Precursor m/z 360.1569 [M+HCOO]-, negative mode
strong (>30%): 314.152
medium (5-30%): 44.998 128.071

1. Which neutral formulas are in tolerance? C17H21N3O3 (+1.3 ppm), C15H23F2N3S (+2.0 ppm), C14H22FN3O4 (-2.3 ppm), C14H25ClF3NO (+3.2 ppm), C14H28ClF2NS (-3.8 ppm); 17 CHNOPSFCl formulas within 5 ppm
2. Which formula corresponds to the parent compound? C17H21N3O3
3. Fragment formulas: 314.152 C17H20N3O3-, 128.071 C6H10NO2-
4. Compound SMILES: COc1ccc2ccc(NCC3(C(N)=O)CCOCC3)nc2c1
5. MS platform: Orbitrap ID-X
6. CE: 20% (normalized)
